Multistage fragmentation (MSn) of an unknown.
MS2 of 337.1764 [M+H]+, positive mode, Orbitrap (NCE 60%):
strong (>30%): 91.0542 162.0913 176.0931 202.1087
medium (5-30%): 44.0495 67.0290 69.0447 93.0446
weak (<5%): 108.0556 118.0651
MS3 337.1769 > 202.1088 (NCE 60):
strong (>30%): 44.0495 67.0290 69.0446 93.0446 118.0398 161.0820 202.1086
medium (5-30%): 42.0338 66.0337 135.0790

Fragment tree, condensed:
C18H21N6O+ -(C8H9NO)-> C10H12N5+
State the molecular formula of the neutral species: C18H20N6O. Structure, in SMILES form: Cc1nc(NCCNC(=O)Cc2ccccc2)cc(-n2cccn2)n1.
